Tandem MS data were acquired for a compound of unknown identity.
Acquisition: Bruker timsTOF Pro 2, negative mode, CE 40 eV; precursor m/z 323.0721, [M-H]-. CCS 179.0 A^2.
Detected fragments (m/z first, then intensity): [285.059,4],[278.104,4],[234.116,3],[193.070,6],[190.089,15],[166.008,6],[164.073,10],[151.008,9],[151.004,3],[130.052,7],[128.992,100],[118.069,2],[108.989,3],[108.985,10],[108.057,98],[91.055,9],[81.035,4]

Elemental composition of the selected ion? C14H13ClFN4O2-. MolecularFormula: C14H14ClFN4O2. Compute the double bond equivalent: 9. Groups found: amide; benzene ring; aryl fluoride; aryl chloride. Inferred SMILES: O=C(NCC1CCC(c2ncn[nH]2)O1)c1ccc(Cl)cc1F.
